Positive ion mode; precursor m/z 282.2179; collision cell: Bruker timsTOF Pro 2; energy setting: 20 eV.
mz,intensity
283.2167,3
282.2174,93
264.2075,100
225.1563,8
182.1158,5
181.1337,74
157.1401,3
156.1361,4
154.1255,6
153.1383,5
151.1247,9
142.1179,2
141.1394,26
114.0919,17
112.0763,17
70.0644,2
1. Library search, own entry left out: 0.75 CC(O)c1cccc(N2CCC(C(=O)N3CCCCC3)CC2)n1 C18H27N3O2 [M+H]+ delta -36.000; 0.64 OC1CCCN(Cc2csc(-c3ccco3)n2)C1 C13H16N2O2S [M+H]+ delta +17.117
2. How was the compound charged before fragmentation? [M+H]+
3. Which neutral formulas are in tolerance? C15H27N3O2 (+1.1 ppm), C12H28FN3O3 (-3.0 ppm), C8H24FN9O (+6.5 ppm), C13H26F3N3 (+9.7 ppm); 6 CHNOPSFCl formulas within 10 ppm
4. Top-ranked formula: C15H27N3O2
5. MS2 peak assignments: 264.2075 C15H26N3O+; 181.1337 C10H17N2O+; 141.1394 C8H17N2+
6. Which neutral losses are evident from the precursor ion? H2O (water) to 264.2075
7. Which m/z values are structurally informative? 70.0644 = pyrrolinium (proline/pyrrolidine immonium)
8. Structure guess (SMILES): O=C(CNCC1CCCO1)N(CC1CCCN1)C1CC1
